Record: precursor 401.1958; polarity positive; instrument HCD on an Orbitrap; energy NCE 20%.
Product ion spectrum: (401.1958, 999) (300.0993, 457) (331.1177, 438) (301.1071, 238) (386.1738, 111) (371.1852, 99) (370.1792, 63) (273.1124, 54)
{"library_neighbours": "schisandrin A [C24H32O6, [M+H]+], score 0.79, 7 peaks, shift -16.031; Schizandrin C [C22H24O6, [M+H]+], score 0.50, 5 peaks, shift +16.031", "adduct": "[M+H]+", "formula": "C23H28O6", "rdbe": "10", "class": "Phenylpropanoids and polyketides > Tannins > Hydrolyzable tannins", "np_class": "Shikimates and Phenylpropanoids > Lignans > Dibenzocyclooctadienes lignans", "groups": "methoxy; benzene ring", "smiles": "COc1cc2c(c(OC)c1OC)-c1c(cc3c(c1OC)OCO3)CC(C)C(C)C2", "reported_from": "Schisandra chinensis, Schisandra sphenanthera, Schisandra rubriflora, Schisandra propinqua, among others"}
